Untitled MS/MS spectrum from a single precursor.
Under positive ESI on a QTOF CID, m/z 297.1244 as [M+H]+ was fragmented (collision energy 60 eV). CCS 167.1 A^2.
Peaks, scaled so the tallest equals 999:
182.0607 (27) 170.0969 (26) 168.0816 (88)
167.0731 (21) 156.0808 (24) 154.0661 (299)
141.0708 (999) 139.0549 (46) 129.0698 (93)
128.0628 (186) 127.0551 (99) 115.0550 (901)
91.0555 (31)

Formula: C17H16N2O3
Smiles: Cc1cc(OCC(=O)N(C)c2cccc3ccccc23)no1
